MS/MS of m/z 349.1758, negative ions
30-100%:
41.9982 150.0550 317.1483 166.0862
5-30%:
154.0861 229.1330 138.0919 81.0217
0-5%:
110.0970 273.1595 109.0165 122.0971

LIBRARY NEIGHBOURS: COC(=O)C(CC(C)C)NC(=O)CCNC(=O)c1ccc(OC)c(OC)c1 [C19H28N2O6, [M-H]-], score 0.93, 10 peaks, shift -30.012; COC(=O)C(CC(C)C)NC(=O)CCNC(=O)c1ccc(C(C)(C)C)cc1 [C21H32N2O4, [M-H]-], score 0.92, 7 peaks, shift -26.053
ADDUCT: [M-H]-
CANDIDATE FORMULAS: C12H27N6O4P (-0.2 ppm), C13H26F4N2O4 (+0.6 ppm), C18H26N2O5 (-3.1 ppm), C18H32ClFOS (-4.5 ppm); 19 CHNOPSFCl formulas within 5 ppm
FORMULA: C18H26N2O5
PRECURSOR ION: C18H25N2O5-
FRAGMENTS: 317.1483 C17H21N2O4-; 229.1330 C14H17N2O-; 166.0862 C9H12NO2-; 154.0861 C8H12NO2-; 150.0550 C8H8NO2-; 138.0919 C8H12NO-; 81.0217 C4H3NO-; 41.9982 CNO-
NEUTRAL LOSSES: CH4O (methanol) to 317.1483
DIAGNOSTIC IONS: 41.9982 = cyanate
SMILES: COC(=O)C(CC(C)C)NC(=O)CCNC(=O)c1ccc(OC)cc1
INSTRUMENT: Orbitrap ID-X, MSn scans merged into one pseudo-MS2
COLLISION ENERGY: stepped or merged NCE 15/20/40/60
